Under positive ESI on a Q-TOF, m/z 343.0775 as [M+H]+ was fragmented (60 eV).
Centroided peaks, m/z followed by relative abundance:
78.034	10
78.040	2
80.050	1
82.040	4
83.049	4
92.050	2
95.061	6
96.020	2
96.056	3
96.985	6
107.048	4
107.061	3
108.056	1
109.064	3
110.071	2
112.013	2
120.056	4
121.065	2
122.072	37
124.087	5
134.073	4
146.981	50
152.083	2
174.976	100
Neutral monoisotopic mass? 342.0695. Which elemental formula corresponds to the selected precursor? C14H14ClF2N4O2+. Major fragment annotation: 174.976 C7H2ClF2O+, 146.981 C6H2ClF2+, 124.087 C6H10N3+, 122.072 C6H8N3+, 78.034 C5H4N+. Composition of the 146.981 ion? C6H2ClF2+. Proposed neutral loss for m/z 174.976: C7H12N4O. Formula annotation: C14H13ClF2N4O2. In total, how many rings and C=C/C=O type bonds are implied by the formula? 9. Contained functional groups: amide, benzene ring, aryl fluoride, aryl chloride. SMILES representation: n1cn[nH]c1C1OCCC1CNC(=O)c1cc(F)c(Cl)cc1F.
